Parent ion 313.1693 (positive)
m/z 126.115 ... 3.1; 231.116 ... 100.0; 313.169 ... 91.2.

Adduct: [M+H]+
Formula: C14H24N4O2S
Precursor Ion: C14H25N4O2S+
Fragments: 231.116 C10H19N2O2S+, 126.115 C7H14N2+
Groups: tertiary amine; sulfonamide; pyrazole
Smiles: Cc1cnn(CCN2CCCN(S(=O)(=O)C3CC3)CC2)c1
Instrument: Orbitrap ID-X
Collision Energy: 20% (normalized)
